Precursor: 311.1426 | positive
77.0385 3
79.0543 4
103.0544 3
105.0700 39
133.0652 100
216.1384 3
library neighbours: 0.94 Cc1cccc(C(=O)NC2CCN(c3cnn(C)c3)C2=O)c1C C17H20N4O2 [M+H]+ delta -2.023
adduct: [M+H]+
neutral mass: 310.1351
candidate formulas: C15H22N2O3S (+0.7 ppm), C8H22N8OS2 (-1.5 ppm), C13H27O4PS (-4.7 ppm), C16H23O4P (+6.2 ppm), C15H25ClF2S (+6.3 ppm); 37 CHNOPSFCl formulas within 10 ppm
formula: C15H22N2O3S
precursor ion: C15H23N2O3S+
fragments: 133.0652 C9H9O+, 105.0700 C8H9+, 103.0544 C8H7+
diagnostic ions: 77.0385 = phenyl
smiles: CNS(=O)(=O)CC1CCCN1C(=O)c1ccc(C)c(C)c1
instrument: Bruker timsTOF Pro 2
collision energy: 40 eV
ccs: 170.6
